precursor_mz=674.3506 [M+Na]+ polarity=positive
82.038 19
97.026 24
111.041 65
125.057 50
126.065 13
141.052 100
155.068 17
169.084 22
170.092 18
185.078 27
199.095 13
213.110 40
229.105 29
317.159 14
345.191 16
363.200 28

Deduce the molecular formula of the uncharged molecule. C34H53NO11
Annotated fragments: 141.052 C5H10NaO3+; 125.057 C5H10NaO2+; 111.041 C4H8NaO2+
Write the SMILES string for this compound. C=CCN1CCC23c4c5ccc(O)c4OC2C(OCCOCCOCCOCCOCCOCCOCCOC)CCC3(O)C1C5
What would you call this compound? Naloxegol
Instrument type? Orbitrap ID-X
Collision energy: 60% (normalized)
